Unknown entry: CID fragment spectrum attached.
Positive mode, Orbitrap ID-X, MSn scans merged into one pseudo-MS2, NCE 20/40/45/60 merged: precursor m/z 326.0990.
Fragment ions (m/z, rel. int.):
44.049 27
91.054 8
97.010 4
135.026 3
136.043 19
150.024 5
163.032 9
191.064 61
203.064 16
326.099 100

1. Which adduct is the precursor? [M+H]+
2. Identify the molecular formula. C14H19N3O2S2
3. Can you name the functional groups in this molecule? sulfonamide, thiophene, pyrazole
4. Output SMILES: CCS(=O)(=O)NCCn1nc(-c2ccsc2)cc1C1CC1
